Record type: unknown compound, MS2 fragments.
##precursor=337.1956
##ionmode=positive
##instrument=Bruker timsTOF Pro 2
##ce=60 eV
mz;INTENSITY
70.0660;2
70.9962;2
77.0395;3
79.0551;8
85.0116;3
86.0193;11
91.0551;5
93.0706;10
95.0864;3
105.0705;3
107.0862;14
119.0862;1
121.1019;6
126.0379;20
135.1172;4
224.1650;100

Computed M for [M+H]+: 337.1956 - 1.0073 = 336.1883
Mass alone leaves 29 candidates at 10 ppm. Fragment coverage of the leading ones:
C15H29FN2O3S +0.1 ppm, 100%
C18H28N2O2S +3.5 ppm, 100%
C10H24F4N6O2 -4.1 ppm, 96%
C11H25FN8OS +8.1 ppm, 100%
Candidate C18H28N2O2S preferred (+3.5 ppm, RDBE 6); candidates such as C15H29FN2O3S achieve the same coverage only with more heteroatom kinds.
Product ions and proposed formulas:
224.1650 C13H22NO2+, loss of C5H7NS
126.0379 C6H8NS+, loss of C12H21NO2
107.0862 C8H11+, loss of C10H18N2O2S
93.0706 C7H9+, loss of C11H20N2O2S
79.0551 C6H7+, loss of C12H22N2O2S
Fragment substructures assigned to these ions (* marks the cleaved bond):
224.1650 *CN1CCC2(CCC(CC(=O)O)CC2)CC1
126.0379 *Cc1nc(C)c(C)s1
Assigned: 2-{3-[(4,5-dimethyl-1,3-thiazol-2-yl)methyl]-3-azaspiro[5.5]undecan-9-yl}acetic acid / C18H28N2O2S / Cc1nc(CN2CCC3(CCC(CC(=O)O)CC3)CC2)sc1C
